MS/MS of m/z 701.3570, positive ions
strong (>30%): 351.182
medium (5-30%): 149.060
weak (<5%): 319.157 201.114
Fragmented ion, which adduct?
[2M+H]+
What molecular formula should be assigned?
C20H22N4O2
Fragmentation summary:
351.182 C20H23N4O2+; 319.157 C19H19N4O+; 149.060 C9H9O2+
Substructures:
amide, methoxy, benzene ring, pyridine, piperidine
Common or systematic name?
1-[4-(methoxymethyl)benzoyl]-4-{[1,2,4]triazolo[4,3-a]pyridin-3-yl}piperidine
Report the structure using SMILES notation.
COCc1ccc(C(=O)N2CCC(c3nnc4ccccn34)CC2)cc1
Which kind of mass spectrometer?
Bruker timsTOF Pro 2
Collision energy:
40 eV
CCS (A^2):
261.4
